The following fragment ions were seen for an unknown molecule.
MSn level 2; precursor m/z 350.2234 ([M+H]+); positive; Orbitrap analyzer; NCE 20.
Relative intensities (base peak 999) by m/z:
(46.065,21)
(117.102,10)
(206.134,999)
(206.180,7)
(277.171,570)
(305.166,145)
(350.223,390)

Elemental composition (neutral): C19H28FN3O2. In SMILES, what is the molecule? CC(NC(=O)CN1CCC(Cc2cccc(F)c2)CC1)C(=O)N(C)C.
